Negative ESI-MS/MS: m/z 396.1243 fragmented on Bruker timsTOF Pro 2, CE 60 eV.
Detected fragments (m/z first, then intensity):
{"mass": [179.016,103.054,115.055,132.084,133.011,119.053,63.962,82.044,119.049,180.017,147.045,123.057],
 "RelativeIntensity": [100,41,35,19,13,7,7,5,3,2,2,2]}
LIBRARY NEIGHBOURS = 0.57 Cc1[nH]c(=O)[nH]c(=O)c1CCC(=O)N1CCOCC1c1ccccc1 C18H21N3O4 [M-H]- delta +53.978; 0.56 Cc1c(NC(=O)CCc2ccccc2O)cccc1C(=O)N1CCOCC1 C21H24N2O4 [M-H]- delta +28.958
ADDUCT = [M+HCOO]-
CANDIDATE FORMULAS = C24H17NO2 (+0.5 ppm), C19H20F3NS (-2.2 ppm), C16H21N3O4S (+2.3 ppm), C10H23F2N3O6S (-4.2 ppm), C8H17F4N7O4 (-4.9 ppm); 77 CHNOPSFCl formulas within 10 ppm
FORMULA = C16H21N3O4S
PRECURSOR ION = C17H22N3O6S-
FRAGMENTS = 179.016 C9H7O2S-; 133.011 C8H5S-; 115.055 C9H7-; 103.054 C8H7-; 63.962 O2S-
RDBE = 8
SMILES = CN1CCCC(NC(=O)NCC2CS(=O)(=O)c3ccccc32)C1=O
